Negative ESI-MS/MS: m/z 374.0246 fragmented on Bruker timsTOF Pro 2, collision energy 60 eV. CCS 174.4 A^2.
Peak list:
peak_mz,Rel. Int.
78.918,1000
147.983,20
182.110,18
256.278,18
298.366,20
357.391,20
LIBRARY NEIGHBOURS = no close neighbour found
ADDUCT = [M+HCOO]-
FORMULA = C13H16BrNO4
FRAGMENTS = 78.918 Br-
GROUPS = amide, alcohol, methoxy, benzene ring, pyrrolidine, aryl bromide
SMILES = COc1cc(Br)cc(C(=O)N2CC(O)CC2CO)c1
NAME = (3S,5S)-1-(3-bromo-5-methoxybenzoyl)-5-(hydroxymethyl)pyrrolidin-3-ol
